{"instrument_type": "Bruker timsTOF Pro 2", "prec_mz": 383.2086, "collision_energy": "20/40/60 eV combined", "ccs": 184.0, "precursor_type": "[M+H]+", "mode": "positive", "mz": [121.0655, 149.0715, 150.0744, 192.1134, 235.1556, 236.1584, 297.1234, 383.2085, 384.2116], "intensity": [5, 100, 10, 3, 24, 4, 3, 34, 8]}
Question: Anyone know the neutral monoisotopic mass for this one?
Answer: 382.2005
Question: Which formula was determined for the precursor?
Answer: C21H27N4O3+
Question: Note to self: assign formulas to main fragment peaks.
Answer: 235.1556 C12H19N4O+, 192.1134 C10H14N3O+, 149.0715 C8H9N2O+, 121.0655 C8H9O+
Question: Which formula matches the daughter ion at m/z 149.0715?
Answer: C8H9N2O+
Question: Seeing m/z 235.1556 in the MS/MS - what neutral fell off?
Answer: C9H8O2
Question: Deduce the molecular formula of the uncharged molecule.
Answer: C21H26N4O3
Question: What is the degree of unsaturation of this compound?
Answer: 11
Question: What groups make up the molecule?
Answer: amide; methoxy; benzene ring; piperazine; pyrazole
Question: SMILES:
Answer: COc1cccc(CC(=O)N2CCN(C(=O)c3cc(C4CC4)n(C)n3)CC2)c1
Question: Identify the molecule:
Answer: 1-[4-(5-cyclopropyl-1-methyl-1H-pyrazole-3-carbonyl)piperazin-1-yl]-2-(3-methoxyphenyl)ethan-1-one
